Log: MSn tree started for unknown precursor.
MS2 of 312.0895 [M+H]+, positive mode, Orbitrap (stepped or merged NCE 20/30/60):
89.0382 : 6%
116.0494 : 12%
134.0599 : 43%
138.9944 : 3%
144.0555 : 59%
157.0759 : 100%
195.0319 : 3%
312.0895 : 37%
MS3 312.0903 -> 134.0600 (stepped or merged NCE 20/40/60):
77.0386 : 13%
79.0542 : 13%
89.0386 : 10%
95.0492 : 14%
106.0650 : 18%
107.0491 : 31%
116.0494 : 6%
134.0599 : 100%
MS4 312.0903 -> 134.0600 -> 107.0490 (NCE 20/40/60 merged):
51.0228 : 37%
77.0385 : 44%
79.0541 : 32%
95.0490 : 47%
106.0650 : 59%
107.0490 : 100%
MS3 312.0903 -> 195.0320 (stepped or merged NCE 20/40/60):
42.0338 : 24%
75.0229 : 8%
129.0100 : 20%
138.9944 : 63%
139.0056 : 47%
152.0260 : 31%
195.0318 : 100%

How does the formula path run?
C17H15ClN3O+ -(C8H7N)-> C9H8ClN2O+
Formula: C17H14ClN3O. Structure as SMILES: CC(=NNC(=O)c1ccc(Cl)cc1)c1ccc2[nH]ccc2c1.
